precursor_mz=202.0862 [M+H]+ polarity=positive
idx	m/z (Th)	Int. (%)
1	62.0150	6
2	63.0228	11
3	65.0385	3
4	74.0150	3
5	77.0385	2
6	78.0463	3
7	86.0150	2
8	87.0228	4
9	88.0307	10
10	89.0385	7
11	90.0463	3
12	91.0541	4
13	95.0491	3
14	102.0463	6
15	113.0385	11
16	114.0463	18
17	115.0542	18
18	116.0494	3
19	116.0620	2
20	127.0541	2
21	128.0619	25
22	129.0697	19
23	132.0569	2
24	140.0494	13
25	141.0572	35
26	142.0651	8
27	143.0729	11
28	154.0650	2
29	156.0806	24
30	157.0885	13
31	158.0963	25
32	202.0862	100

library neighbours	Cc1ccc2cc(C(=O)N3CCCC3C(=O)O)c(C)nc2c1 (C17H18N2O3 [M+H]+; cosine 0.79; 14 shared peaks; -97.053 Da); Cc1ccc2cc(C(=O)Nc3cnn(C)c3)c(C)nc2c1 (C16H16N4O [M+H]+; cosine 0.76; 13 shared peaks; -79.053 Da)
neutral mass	201.0790
formula	C12H11NO2
neutral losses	CO2 (carbon dioxide) to 158.0963; CH2O2 (formic acid (or H2O + CO)) to 156.0806
smiles	Cc1ccc2nc(C)c(C(=O)O)cc2c1
name	2,6-Dimethylquinoline-3-carboxylic acid
instrument	Orbitrap ID-X, MSn scans merged into one pseudo-MS2
collision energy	merged NCE 20/40/60
